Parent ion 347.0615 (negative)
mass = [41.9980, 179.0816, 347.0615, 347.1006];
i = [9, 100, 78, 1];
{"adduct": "[M-H]-", "formula": "C17H17ClN2O2S", "precursor_ion": "C17H16ClN2O2S-", "fragments": "41.9980 CNO-", "smiles": "CC1(C)CC(=O)CC(=NNC(=O)c2sc3ccccc3c2Cl)C1", "instrument": "Orbitrap ID-X", "collision_energy": "NCE 20%"}
